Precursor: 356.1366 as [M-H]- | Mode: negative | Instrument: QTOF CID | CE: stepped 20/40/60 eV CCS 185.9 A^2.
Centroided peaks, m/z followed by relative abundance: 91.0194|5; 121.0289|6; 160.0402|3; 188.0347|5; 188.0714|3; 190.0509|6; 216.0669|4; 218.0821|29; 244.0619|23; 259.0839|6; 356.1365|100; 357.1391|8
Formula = C17H19N5O4
Smiles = Cn1cnnc1CNC(=O)C1CCCN1C(=O)c1ccc2c(c1)OCO2
